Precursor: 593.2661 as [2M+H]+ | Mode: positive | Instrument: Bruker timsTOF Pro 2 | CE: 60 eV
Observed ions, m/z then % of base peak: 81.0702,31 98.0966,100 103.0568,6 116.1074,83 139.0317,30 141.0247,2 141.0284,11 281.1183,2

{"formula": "C15H21ClN2O2", "fragments": "116.1074 C6H14NO+, 98.0966 C6H12N+, 81.0702 C6H9+", "groups": "alcohol; urea; benzene ring; aryl chloride", "smiles": "CC(NC(=O)NCC1CCCC1O)c1ccccc1Cl"}
